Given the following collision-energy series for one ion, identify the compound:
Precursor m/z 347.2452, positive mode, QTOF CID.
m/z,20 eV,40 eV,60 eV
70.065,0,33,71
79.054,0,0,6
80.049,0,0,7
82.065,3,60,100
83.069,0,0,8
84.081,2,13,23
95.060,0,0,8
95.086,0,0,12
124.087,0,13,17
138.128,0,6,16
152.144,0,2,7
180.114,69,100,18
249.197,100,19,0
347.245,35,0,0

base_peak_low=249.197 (C15H25N2O+); base_peak_high=82.065 (C5H8N+)
Ionization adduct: [M+H]+. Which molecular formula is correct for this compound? C19H30N4O2. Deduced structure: CCc1nc(C2CCCN2CC(=O)N2CCCC3CCCCC32)no1.
